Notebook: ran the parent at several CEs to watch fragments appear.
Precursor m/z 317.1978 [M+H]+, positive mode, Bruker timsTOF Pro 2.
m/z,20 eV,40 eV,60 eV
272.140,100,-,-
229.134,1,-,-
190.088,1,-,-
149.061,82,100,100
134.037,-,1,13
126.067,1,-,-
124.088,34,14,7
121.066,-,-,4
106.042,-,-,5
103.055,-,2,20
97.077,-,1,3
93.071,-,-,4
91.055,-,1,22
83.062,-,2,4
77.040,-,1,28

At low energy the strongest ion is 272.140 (C15H18N3O2+), but at high energy 149.061 (C9H9O2+) outgrows it.
Q: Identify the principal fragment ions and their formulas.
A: 272.140 C15H18N3O2+, 149.061 C9H9O2+, 124.088 C6H10N3+, 103.055 C8H7+, 91.055 C7H7+, 77.040 C6H5+
Q: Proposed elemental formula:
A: C17H24N4O2
Q: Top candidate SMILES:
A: CCc1ccc(C(=O)NCC(c2cnn(C)c2)N(C)C)c(O)c1
